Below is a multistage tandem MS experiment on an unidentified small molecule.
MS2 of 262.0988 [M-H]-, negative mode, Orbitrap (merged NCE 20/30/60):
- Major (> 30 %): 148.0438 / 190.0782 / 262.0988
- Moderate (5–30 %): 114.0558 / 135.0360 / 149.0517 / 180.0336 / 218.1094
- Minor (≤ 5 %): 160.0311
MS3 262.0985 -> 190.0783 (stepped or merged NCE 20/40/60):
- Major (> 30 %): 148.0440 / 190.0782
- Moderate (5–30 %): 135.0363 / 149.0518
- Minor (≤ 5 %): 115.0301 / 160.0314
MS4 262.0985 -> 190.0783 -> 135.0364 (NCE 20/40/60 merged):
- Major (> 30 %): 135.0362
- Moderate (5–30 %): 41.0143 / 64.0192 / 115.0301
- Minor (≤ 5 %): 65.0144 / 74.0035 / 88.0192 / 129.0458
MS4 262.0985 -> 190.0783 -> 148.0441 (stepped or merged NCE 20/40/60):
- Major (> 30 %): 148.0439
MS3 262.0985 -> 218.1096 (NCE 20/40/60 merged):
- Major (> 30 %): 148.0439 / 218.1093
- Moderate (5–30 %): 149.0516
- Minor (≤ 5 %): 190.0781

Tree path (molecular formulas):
C13H13FN3O2- -(C3H4O2)-> C10H9FN3- -(C3H5N)-> C7H4FN2-
C13H13FN3O2- -(C3H4O2)-> C10H9FN3- -(C2H4N)-> C8H5FN2-
C13H13FN3O2- -(CO2)-> C12H13FN3-
{"formula": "C13H14FN3O2", "smiles": "O=C(O)C1CCCN1Cc1nc2c(F)cccc2[nH]1"}
